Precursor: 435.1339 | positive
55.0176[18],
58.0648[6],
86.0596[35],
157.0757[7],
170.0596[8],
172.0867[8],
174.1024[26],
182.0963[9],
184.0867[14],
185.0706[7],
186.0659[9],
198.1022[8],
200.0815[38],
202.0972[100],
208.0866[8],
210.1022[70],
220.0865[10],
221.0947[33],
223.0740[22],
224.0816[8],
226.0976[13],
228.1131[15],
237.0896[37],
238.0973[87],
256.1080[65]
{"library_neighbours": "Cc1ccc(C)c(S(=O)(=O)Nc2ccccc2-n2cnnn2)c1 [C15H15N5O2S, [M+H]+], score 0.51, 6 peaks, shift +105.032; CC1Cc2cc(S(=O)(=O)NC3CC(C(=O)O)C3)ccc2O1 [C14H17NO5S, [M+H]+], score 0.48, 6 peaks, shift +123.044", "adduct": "[M+H]+", "candidate_formulas": "C27H18N2O4 (-0.1 ppm), C19H22N4O6S (+1.4 ppm), C19H23Cl2F3N4 (+3.3 ppm), C12H16F6N8O3 (+3.8 ppm); 130 CHNOPSFCl formulas within 5 ppm", "formula": "C19H22N4O6S", "smiles": "COc1ccc(-c2c(C)nn3c2NC(=O)CCC3=O)cc1S(=O)(=O)N1CCOCC1", "name": "3-[4-METHOXY-3-(MORPHOLINE-4-SULFONYL)PHENYL]-2-METHYL-4H,5H,6H,7H,8H-PYRAZOLO[1,5-A][1,3]DIAZEPINE-5,8-DIONE", "instrument": "Orbitrap ID-X", "collision_energy": "NCE 60%"}
